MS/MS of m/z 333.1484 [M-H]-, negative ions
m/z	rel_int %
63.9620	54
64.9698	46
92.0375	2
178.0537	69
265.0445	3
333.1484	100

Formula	C14H26N2O5S
Smiles	CC1(C)CCN(S(=O)(=O)N2CCOC(C)(C)C2)C(C(=O)O)C1
Instrument	Orbitrap ID-X
Collision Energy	merged NCE 20/30/45/60
